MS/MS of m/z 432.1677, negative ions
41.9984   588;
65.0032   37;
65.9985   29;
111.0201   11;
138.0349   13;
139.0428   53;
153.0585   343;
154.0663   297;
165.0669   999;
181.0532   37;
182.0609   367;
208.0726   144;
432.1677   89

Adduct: [M-H]-
Which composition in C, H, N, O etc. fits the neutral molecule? C23H23N5O4
Which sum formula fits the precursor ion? C23H22N5O4-
Annotate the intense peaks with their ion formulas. 208.0726 C9H10N3O3-; 165.0669 C8H9N2O2-; 65.0032 C4HO-; 41.9984 CNO-
For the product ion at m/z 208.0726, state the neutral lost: C14H12N2O
Structurally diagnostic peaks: 41.9984 = cyanate
SMILES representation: Cc1ccc(-c2cc(C(=O)NCC3CCCC34NC(=O)NC4=O)c3c(C)noc3n2)cc1
MS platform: Orbitrap ID-X, MSn scans merged into one pseudo-MS2
Collision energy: NCE 20/40/45/60 merged
